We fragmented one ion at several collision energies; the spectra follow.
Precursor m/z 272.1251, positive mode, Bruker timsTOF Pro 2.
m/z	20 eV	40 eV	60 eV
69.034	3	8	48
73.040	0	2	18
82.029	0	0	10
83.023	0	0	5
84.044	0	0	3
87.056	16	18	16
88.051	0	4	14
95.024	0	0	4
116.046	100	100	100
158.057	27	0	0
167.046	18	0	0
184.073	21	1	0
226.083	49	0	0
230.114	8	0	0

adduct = [M+H]+
formula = C11H17N3O5
smiles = CCOC1COCC1NC(=O)Cn1nc(C)oc1=O
